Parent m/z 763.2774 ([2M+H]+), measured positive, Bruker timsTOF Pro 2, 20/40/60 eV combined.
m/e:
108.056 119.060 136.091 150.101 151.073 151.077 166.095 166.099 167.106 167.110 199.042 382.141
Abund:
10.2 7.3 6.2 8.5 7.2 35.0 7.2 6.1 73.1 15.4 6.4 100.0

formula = C17H23N3O5S
fragments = 150.101 C8H12N3+, 119.060 C7H7N2+, 108.056 C5H6N3+
groups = methoxy; sulfonamide; benzene ring; morpholine; pyrazole
smiles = COc1cc(C)c(S(=O)(=O)N2CCOC(c3cnn(C)c3)C2)cc1OC
name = 4-(4,5-dimethoxy-2-methylbenzenesulfonyl)-2-(1-methyl-1H-pyrazol-4-yl)morpholine
